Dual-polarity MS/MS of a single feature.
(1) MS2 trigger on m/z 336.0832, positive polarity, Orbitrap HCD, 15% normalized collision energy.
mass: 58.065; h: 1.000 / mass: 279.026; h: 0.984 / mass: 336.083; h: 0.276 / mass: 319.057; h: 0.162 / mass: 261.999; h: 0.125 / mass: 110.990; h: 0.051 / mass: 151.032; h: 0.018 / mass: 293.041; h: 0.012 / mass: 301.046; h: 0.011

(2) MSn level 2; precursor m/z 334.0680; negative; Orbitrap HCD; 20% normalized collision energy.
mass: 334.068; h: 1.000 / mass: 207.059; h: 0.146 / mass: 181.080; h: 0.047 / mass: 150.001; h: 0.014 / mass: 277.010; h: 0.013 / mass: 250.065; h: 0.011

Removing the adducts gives 335.0759 from 336.0832 as [M+H]+; 335.0753 from 334.0680 as [M-H]-.
formula: C15H17N3O2S2
fragments: from the [M-H]- precursor, 207.059 C10H11N2OS-; 181.080 C9H13N2S-
smiles: CCN1CCc2c(sc(NC(=O)c3cccs3)c2C(N)=O)C1
